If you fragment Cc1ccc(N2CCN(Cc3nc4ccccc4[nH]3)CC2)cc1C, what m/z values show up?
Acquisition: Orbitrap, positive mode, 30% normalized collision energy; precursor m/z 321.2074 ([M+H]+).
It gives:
70.0651	12	C4H8N+
131.0604	3	C8H7N2+
148.1121	3	C10H14N+
160.1121	6	C11H14N+
188.1309	2	C12H16N2+
190.1465	7	C12H18N2+
191.1544	10	C12H19N2+
203.1544	100	C13H19N2+
321.2075	11	C20H25N4+
